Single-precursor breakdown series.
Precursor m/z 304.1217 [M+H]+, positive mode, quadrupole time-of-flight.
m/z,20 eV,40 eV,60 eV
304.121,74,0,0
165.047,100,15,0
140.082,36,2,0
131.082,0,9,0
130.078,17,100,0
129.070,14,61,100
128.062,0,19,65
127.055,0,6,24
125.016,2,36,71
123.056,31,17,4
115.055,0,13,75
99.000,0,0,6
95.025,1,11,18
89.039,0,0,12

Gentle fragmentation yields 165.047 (C10H10Cl+) as the main ion, while stronger fragmentation makes 129.070 (C10H9+) the main ion.
{"fragments": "165.047 C10H10Cl+; 140.082 C6H10N3O+; 130.078 C10H10+; 129.070 C10H9+; 128.062 C10H8+; 127.055 C10H7+; 125.016 C7H6Cl+; 123.056 C6H7N2O+", "formula": "C16H18ClN3O", "smiles": "CCn1cc(C(=O)NC2CC(c3ccccc3Cl)C2)cn1"}
